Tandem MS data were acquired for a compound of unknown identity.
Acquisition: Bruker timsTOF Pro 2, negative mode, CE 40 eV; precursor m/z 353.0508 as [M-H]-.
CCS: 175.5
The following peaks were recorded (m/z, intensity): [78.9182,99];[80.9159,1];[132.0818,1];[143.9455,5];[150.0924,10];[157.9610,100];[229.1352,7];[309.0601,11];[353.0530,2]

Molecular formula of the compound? C15H19BrN2O3. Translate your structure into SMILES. Cn1cc(Br)cc1C(=O)N1C(C(=O)O)CC2CCCCC21.
